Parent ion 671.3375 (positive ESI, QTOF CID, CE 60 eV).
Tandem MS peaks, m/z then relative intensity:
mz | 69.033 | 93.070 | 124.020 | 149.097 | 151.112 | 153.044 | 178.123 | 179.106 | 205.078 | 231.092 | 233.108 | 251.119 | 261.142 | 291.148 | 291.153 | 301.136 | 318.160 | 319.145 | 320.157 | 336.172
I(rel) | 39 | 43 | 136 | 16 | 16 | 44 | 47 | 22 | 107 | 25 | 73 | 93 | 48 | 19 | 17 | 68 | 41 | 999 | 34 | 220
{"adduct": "[2M+H]+", "formula": "C17H22FN3O3", "fragments": "336.172 C17H23FN3O3+, 319.145 C17H20FN2O3+, 124.020 C6H3FNO+", "groups": "amide, pyridine, piperidine, aryl fluoride", "smiles": "NC(=O)C1CCOC1CC1CCN(C(=O)c2ccncc2F)CC1", "name": "(2R,3R)-2-{[1-(3-fluoropyridine-4-carbonyl)piperidin-4-yl]methyl}oxolane-3-carboxamide"}
